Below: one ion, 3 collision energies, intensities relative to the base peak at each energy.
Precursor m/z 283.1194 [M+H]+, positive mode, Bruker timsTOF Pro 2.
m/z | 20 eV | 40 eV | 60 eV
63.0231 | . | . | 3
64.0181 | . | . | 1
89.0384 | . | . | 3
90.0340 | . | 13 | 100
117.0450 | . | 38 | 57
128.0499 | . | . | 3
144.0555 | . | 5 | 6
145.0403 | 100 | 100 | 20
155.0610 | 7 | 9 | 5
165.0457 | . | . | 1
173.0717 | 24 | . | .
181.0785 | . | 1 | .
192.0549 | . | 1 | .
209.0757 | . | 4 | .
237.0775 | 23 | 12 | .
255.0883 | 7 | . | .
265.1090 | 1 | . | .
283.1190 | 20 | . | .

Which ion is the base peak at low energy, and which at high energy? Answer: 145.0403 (C8H5N2O+) and 90.0340 (C6H4N+), respectively.
{"fragments": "237.0775 C13H9N4O+; 145.0403 C8H5N2O+; 117.0450 C7H5N2+; 90.0340 C6H4N+", "formula": "C15H14N4O2", "smiles": "CCOc1ncccc1NC(=O)c1cccc2cn[nH]c12"}
